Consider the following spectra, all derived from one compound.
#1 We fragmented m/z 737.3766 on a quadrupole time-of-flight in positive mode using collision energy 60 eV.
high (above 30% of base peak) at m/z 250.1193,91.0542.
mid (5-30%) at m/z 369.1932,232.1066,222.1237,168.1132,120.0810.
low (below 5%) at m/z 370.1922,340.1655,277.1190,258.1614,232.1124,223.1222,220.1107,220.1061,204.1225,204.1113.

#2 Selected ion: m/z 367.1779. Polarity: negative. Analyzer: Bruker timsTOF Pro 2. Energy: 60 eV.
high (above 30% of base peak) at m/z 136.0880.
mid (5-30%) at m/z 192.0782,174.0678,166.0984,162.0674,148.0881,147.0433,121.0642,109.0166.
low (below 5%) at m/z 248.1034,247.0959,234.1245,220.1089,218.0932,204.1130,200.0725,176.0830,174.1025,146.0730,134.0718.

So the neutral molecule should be 368.1847 from 737.3766 as [2M+H]+; 368.1852 from 367.1779 as [M-H]-.
1. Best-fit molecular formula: C20H24N4O3
2. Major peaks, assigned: from the [M-H]- precursor, 192.0782 C9H10N3O2-, 166.0984 C8H12N3O-, 162.0674 C8H8N3O-, 148.0881 C8H10N3-, 136.0880 C7H10N3-
3. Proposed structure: O=C(Nc1cc(C2CCOCC2)[nH]n1)C1CC(=O)N(Cc2ccccc2)C1
